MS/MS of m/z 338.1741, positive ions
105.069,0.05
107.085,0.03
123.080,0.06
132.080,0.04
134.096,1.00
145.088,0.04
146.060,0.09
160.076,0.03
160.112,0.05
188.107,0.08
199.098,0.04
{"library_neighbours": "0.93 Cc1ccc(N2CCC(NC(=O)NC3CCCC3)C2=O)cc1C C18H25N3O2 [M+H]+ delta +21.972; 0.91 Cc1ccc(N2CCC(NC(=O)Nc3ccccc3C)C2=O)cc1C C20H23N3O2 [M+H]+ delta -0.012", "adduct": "[M+H]+", "formula": "C21H23NO3", "smiles": "Cc1ccc(OC(=O)C2CC(=O)N(c3ccc(C)c(C)c3)C2)cc1C", "name": "3,4-dimethylphenyl 1-(3,4-dimethylphenyl)-5-oxo-3-pyrrolidinecarboxylate", "instrument": "Orbitrap ID-X", "collision_energy": "NCE 60%"}
